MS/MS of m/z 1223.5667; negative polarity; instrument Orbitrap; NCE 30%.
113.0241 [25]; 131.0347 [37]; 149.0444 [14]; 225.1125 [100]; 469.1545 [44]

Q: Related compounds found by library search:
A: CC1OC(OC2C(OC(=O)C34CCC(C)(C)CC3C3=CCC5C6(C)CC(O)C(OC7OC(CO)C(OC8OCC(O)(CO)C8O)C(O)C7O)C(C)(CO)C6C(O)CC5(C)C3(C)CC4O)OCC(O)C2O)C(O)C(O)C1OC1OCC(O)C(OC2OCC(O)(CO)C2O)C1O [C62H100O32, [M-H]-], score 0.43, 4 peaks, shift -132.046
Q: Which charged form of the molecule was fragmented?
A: [M-H]-
Q: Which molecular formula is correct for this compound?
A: C57H92O28
Q: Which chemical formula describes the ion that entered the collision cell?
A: C57H91O28-
Q: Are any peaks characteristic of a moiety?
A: 113.0241 = hexuronic-acid or hexose ring fragment
Q: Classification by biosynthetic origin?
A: Terpenoids > Triterpenoids
Q: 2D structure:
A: O(C1OC(C)C(OC2OCC(O)C(OC3OCC(O)(CO)C3O)C2O)C(O)C1O)C1C(OC(=O)C23CCC(C)(C)CC2C2=CCC4C5(C)CC(O)C(OC6OC(CO)C(O)C(O)C6O)C(C)(CO)C5C(O)CC4(C)C2(C)CC3O)OCC(O)C1O
Q: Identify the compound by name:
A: Butyroside B
Q: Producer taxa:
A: Diploknema butyracea
